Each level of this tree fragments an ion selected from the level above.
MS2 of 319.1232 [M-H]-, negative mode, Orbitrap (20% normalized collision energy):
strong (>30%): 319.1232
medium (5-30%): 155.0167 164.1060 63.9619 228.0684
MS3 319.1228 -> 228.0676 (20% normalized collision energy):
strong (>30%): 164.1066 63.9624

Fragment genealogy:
C15H19N4O2S- -(C7H7)-> C8H12N4O2S-
FORMULA: C15H20N4O2S
SMILES: Cc1nc(N(C)C)nc(C)c1NS(=O)(=O)Cc1ccccc1
